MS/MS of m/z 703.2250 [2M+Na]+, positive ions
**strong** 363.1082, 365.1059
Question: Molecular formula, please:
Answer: C16H21ClN2O4
Question: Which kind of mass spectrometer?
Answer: Bruker timsTOF Pro 2
Question: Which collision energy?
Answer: stepped 20/40/60 eV
Question: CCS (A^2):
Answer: 259.2
